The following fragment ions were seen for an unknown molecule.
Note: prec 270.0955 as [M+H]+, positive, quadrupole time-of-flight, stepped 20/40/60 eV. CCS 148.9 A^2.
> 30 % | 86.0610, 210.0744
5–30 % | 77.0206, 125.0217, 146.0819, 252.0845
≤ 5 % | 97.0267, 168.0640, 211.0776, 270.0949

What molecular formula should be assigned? C10H14F3NO4. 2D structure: O=C(O)CC1COCCN1C(=O)CCC(F)(F)F.
